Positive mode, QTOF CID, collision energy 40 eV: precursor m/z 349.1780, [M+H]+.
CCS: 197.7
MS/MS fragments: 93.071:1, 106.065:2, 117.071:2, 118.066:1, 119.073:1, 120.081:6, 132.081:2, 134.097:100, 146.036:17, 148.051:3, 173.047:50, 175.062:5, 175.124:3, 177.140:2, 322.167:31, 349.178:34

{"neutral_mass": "348.1699", "precursor_ion": "C19H21N6O+", "fragments": "175.124 C11H15N2+; 175.062 C8H7N4O+; 173.047 C8H5N4O+; 134.097 C9H12N+; 120.081 C8H10N+", "formula": "C19H20N6O", "rdbe": "13", "groups": "amide; pyridine; piperidine", "smiles": "n1cnn(-c2ccc(C(=O)N3CCC(c4ccc(C)nc4)CC3)cn2)c1"}
